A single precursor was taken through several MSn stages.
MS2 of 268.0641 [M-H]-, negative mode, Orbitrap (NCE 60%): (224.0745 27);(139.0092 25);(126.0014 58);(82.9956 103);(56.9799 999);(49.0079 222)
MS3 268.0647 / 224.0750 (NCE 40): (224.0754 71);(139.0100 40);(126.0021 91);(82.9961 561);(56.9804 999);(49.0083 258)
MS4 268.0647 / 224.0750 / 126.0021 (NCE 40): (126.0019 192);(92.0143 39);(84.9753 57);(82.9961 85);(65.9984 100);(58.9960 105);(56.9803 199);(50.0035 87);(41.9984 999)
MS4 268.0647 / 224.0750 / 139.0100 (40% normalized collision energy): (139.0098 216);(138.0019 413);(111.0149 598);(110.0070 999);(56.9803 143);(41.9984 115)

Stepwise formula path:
C12H14NO4S-, minus CO2 gives C11H14NO2S-, minus C6H10O gives C5H4NOS-
C12H14NO4S-, minus CO2 gives C11H14NO2S-, minus C5H9O gives C6H5NOS-
1. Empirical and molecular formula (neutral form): C12H15NO4S
2. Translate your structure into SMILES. O=C(O)c1ccc(C(=O)NCC2CCCOC2)s1
